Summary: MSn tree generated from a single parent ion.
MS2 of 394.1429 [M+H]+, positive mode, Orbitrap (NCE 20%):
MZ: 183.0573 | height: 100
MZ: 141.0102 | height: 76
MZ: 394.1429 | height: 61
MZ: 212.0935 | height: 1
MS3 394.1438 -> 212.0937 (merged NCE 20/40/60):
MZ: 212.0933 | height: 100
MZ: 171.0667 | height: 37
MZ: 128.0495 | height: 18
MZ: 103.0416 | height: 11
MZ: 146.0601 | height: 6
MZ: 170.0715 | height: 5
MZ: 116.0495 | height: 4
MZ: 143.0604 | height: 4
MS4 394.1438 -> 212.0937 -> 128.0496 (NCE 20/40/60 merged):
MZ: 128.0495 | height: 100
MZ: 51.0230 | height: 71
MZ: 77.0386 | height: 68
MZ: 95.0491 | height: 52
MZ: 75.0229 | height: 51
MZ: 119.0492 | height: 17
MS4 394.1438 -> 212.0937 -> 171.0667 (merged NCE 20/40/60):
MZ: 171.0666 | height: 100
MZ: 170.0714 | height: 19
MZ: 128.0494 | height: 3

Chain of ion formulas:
C21H21ClN5O+ -(C10H11ClO)-> C11H10N5+ -(C2H3N)-> C9H7N4+
Q: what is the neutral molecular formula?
C21H20ClN5O
Propose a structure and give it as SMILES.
CC(C)Oc1cc(Cl)ccc1CNc1cc(-c2ccccc2)nc2ncnn12
